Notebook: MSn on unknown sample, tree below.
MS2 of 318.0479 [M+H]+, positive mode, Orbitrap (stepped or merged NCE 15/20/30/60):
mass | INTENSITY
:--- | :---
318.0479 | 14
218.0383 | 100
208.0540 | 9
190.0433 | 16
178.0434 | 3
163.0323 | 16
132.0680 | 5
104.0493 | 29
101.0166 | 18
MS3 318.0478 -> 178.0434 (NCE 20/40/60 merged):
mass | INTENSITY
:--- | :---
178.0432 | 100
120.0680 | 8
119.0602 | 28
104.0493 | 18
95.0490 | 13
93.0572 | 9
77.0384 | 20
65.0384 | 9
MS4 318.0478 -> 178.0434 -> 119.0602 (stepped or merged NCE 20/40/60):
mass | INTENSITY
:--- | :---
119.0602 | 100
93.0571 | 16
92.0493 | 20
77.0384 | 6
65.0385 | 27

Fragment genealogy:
C13H12N5OS2+ -(C5H4N2OS)-> C8H8N3S+ -(CHNS)-> C7H7N2+
FORMULA	C13H11N5OS2
SMILES	O=C(CSc1ncn(-c2ccccc2)n1)Nc1nccs1
